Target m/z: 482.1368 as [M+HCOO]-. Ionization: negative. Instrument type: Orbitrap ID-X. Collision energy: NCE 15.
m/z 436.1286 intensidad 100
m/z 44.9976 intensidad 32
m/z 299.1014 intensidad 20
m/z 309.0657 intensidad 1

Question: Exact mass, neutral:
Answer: 437.1387
Question: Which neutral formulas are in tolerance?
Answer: C23H20FN3O5 (-0.2 ppm), C22H26F2NO2PS (-0.9 ppm), C15H24FN5O7S (+1.3 ppm), C26H19N3O4 (+2.4 ppm); 109 CHNOPSFCl formulas within 5 ppm
Question: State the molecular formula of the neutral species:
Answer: C23H20FN3O5
Question: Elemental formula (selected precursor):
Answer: C24H21FN3O7-
Question: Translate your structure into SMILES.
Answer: O=C(Cn1c(=O)n(-c2ccc(F)cc2)c(=O)c2oc3ccccc3c21)NCC1CCCO1
